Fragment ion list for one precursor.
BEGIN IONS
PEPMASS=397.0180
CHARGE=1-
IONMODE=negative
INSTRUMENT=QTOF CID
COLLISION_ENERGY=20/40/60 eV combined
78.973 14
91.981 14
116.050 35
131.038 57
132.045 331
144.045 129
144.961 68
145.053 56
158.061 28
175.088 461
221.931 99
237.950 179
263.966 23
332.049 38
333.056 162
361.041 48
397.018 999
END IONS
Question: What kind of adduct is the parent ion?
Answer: [M-H]-
Question: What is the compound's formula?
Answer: C17H16Cl2N2O3S
Question: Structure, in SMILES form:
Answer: c1cccc2c1N(CCNS(=O)(=O)Cc1cc(Cl)cc(Cl)c1)C(=O)C2
